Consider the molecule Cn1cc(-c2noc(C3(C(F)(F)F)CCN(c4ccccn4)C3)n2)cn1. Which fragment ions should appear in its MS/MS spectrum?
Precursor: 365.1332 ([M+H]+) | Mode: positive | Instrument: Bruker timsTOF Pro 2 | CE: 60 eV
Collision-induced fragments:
S (>30%) at m/z 78.034,109.027,89.020,137.022,175.067,195.074.
M (5-30%) at m/z 119.061,145.077,107.061,215.079,117.016,155.061,148.056,193.057,131.062,130.066,108.056,146.085,187.048,213.063.
CCS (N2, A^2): 183.0
